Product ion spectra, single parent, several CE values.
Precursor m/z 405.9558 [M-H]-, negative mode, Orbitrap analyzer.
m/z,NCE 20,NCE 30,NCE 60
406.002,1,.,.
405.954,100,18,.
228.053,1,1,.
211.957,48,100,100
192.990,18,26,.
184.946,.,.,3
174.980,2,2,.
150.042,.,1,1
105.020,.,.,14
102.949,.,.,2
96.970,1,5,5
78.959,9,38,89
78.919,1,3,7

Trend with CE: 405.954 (C10H10BrN5O6P-) dominant early, 211.957 (C5H3BrN5-) dominant late.
Fragment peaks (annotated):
211.957 C5H3BrN5-, 192.990 C5H6O6P-, 78.959 O3P-
From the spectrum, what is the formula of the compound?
C10H11BrN5O6P
What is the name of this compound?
8-Br-cAMP
What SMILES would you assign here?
Nc1ncnc2c1nc(Br)n2C1OC2COP(=O)(O)OC2C1O
